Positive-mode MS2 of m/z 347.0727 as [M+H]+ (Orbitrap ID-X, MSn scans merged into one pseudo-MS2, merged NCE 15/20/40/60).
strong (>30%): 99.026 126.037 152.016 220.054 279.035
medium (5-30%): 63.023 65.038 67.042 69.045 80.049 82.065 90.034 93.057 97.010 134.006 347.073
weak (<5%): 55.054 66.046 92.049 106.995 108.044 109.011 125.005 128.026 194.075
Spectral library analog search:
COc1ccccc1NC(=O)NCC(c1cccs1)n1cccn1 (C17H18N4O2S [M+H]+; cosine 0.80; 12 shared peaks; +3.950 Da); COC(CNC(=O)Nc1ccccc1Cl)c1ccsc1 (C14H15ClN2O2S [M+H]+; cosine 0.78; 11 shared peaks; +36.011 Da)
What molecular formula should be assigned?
C16H15ClN4OS
State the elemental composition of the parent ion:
C16H16ClN4OS+
Determine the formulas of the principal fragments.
279.035 C13H12ClN2OS+, 152.016 C7H6NOS+, 126.037 C6H8NS+
What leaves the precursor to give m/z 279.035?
C3H4N2
Structure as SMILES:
c1ccn(C(CNC(=O)Nc2ccccc2Cl)c2ccsc2)n1
What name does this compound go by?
1-(2-chlorophenyl)-3-[2-(1H-pyrazol-1-yl)-2-(thiophen-3-yl)ethyl]urea
